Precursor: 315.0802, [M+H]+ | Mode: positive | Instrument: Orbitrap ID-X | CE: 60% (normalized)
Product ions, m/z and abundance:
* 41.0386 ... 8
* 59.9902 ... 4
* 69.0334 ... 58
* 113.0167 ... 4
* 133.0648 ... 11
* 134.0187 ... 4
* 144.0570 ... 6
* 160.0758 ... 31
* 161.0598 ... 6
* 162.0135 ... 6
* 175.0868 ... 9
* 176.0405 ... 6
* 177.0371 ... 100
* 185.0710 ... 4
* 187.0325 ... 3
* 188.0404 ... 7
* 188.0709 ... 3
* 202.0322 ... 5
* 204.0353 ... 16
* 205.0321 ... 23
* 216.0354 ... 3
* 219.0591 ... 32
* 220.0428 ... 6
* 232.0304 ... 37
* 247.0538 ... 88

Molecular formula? C16H14N2O3S
Identify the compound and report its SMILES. O=C(Nc1nc(-c2cc3cc(OC)ccc3o2)cs1)C1CC1
